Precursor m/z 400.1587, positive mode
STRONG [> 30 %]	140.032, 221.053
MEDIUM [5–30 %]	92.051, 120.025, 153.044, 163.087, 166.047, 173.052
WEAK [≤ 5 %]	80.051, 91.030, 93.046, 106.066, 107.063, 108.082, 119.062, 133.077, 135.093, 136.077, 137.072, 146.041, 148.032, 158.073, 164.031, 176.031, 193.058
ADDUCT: [M+H]+
FORMULA: C20H19F2N5O2
SMILES: c1(NC(=O)c2nn(-c3c(F)cccc3F)cc2C)ccc(N2CCOCC2)cn1
INSTRUMENT: Bruker timsTOF Pro 2
COLLISION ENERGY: 60 eV
CCS: 201.3
